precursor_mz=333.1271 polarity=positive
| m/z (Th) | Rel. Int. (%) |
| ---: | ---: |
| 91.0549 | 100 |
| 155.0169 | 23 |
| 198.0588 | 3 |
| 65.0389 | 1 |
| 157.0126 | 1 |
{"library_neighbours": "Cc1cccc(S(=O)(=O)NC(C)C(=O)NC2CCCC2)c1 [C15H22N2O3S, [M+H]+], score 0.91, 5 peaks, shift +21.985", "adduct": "[M+H]+", "neutral_mass": "332.1195", "candidate_formulas": "C17H20N2O3S (+1.1 ppm), C17H18ClFN4 (-1.7 ppm), C14H24ClF3OS (+2.9 ppm), C11H20ClF3N4O2 (-8.6 ppm); 72 CHNOPSFCl formulas within 10 ppm", "formula": "C17H20N2O3S", "precursor_ion": "C17H21N2O3S+", "smiles": "Cc1ccc(NC(=O)CN(C)S(=O)(=O)c2cccc(C)c2)cc1", "instrument": "Bruker timsTOF Pro 2", "collision_energy": "40 eV", "ccs": "181.4"}
